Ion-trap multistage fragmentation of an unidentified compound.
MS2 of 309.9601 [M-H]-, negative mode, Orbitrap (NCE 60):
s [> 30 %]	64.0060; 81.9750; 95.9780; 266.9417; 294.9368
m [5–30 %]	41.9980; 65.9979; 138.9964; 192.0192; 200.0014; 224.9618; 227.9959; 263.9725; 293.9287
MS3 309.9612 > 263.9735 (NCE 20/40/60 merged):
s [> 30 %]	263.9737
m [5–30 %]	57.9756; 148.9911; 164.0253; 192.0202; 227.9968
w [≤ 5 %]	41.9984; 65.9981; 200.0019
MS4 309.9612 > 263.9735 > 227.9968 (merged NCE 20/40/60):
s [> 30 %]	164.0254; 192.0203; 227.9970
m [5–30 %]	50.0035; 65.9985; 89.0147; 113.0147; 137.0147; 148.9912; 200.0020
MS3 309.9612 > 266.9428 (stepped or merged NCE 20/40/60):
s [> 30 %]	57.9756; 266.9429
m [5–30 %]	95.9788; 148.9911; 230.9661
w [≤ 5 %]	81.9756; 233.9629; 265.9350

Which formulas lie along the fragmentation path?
C12H6Cl2N3OS- -(CH2S)-> C11H4Cl2N3O- -(ClH)-> C11H3ClN3O-
C12H6Cl2N3OS- -(C2H3O)-> C10H3Cl2N3S-
Formula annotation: C12H7Cl2N3OS. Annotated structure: CSc1nc(-c2ccc(Cl)cc2Cl)[nH]c(=O)c1C#N.
